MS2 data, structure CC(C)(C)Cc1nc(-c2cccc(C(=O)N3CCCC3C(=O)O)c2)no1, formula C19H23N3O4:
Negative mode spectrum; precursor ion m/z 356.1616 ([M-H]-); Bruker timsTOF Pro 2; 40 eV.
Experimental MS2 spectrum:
over 30%: 212.0820,139.0873 | 5 to 30%: 187.0824,214.0950,159.0561,194.0821 | up to 5%: 184.0526,187.0879
